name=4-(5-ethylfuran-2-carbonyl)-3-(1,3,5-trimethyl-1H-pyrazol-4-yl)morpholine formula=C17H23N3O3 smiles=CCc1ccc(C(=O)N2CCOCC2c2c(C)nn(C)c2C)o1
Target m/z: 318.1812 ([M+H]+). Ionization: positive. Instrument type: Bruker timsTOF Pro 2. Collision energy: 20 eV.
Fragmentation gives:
ProductMz,Intensity
318.1823,100
208.0974,70
123.0445,49
166.0868,27
111.0922,6
153.1028,5
Ion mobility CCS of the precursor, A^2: 178.9
